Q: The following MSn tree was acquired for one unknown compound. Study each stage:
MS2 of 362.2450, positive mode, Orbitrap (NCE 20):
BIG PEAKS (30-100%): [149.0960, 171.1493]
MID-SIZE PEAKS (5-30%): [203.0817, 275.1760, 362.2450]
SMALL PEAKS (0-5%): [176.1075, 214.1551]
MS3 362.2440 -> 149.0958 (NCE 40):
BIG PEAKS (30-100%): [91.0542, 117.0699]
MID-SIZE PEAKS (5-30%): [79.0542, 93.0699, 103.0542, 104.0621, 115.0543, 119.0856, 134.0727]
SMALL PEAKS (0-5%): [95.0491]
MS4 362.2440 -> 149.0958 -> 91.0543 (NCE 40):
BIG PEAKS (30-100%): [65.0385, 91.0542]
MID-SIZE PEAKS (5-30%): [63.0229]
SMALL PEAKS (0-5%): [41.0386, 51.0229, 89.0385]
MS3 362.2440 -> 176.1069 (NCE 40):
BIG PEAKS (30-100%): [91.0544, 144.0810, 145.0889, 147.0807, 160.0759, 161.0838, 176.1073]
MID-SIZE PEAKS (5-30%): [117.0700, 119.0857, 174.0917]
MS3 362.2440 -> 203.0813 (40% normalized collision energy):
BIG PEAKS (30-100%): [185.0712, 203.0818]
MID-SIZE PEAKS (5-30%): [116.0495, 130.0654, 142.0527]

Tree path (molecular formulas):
C20H32N3O3+ -(C10H19N3O2)-> C10H13O+ -(C3H6O)-> C7H7+
C20H32N3O3+ -(C9H18N2O2)-> C11H14NO+
C20H32N3O3+ -(C9H21NO)-> C11H11N2O2+
1. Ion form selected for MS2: [M+H]+
2. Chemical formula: C20H31N3O3
3. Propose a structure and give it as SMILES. COc1ccc(C)cc1C(C)NC(=O)N1CCN(C2CCOCC2)CC1
